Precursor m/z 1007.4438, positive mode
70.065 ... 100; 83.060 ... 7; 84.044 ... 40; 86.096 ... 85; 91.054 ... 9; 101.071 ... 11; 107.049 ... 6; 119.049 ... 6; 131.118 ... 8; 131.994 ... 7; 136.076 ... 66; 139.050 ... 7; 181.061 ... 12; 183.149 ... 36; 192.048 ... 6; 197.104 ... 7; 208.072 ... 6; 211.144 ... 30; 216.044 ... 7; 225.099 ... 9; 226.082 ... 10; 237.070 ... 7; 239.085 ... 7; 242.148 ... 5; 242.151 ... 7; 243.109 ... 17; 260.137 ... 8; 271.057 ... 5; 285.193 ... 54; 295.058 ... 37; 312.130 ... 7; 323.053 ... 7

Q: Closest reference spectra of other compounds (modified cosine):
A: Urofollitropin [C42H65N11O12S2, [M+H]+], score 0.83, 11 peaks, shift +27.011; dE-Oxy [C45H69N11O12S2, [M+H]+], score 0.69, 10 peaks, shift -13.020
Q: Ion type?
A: [M+H]+
Q: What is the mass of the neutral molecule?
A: 1006.4365
Q: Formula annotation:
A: C43H66N12O12S2
Q: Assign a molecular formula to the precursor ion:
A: C43H67N12O12S2+
Q: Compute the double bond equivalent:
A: 17
Q: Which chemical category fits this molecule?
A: Carboxylic acids and derivatives / Amino acids, peptides, and analogues
Q: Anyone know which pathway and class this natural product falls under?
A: Amino acids and Peptides; Oligopeptides
Q: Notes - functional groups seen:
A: amide; lactam; phenol; primary amine; benzene ring; pyrrolidine
Q: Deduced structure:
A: CCC(C)C1NC(=O)C(Cc2ccc(O)cc2)NC(=O)C(N)CSSCC(C(=O)N2CCCC2C(=O)NC(CC(C)C)C(=O)NCC(N)=O)NC(=O)C(CC(N)=O)NC(=O)C(CCC(N)=O)NC1=O
Q: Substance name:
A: oxystin
Q: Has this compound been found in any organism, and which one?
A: Oxystelma esculentum
Q: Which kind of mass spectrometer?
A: Orbitrap ID-X
Q: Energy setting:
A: stepped or merged NCE 20/30/60
